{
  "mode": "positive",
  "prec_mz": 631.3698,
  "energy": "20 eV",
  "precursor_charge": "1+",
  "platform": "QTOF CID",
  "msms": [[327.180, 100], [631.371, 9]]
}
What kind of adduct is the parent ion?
[2M+Na]+
Anyone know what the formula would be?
C16H24N4O2
Rings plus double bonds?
7
